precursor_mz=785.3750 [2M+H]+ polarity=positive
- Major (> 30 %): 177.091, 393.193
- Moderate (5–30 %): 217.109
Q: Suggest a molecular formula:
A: C22H24N4O3
Q: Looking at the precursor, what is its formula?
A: C44H49N8O6+
Q: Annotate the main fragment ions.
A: 393.193 C22H25N4O3+, 217.109 C11H13N4O+, 177.091 C11H13O2+
Q: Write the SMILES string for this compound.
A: CCOc1ccc2c(c1)C(NC(=O)c1ccc(-c3n[nH]c(CC)n3)cc1)CCO2
Q: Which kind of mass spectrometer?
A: Bruker timsTOF Pro 2
Q: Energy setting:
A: 40 eV
Q: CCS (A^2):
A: 278.9
